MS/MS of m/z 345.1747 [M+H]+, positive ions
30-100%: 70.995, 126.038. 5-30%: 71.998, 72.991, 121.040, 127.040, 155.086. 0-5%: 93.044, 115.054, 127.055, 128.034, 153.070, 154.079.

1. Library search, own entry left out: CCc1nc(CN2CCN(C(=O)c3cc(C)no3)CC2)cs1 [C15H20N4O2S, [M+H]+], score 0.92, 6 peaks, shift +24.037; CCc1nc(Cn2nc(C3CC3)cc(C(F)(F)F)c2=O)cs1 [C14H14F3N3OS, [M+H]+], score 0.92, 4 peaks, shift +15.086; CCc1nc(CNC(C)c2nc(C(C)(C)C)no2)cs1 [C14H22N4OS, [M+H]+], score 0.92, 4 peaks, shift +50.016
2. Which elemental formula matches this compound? C18H24N4OS
3. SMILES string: CCc1nc(CNc2ccc(C(=O)N3CCC(C)CC3)cn2)cs1
4. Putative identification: N-[(2-ethyl-1,3-thiazol-4-yl)methyl]-5-(4-methylpiperidine-1-carbonyl)pyridin-2-amine
5. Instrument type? Bruker timsTOF Pro 2
6. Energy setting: 60 eV
7. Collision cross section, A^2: 189.6
